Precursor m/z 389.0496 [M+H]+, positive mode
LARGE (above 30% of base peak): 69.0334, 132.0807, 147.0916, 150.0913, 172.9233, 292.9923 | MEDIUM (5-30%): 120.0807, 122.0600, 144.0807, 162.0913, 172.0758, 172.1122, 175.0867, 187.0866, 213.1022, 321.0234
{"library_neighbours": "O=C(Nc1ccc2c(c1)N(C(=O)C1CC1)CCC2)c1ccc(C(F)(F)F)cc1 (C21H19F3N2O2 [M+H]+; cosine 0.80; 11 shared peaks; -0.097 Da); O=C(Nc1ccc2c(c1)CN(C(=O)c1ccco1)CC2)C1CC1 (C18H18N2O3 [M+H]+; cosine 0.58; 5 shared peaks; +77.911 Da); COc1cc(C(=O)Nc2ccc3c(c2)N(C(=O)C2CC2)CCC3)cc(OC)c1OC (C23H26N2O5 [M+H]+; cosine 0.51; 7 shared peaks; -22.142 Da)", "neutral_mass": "388.0423", "formula": "C18H17BrN2O3", "smiles": "O=C(Nc1ccc2c(c1)N(C(=O)C1CC1)CCC2)c1ccc(Br)o1", "instrument": "Orbitrap ID-X", "collision_energy": "NCE 60%"}
